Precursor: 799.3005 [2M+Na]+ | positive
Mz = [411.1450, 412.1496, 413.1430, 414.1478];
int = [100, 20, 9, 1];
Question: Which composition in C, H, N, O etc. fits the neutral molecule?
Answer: C21H25ClN2O3
Question: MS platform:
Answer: Bruker timsTOF Pro 2
Question: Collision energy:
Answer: 60 eV
Question: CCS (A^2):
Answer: 283.2
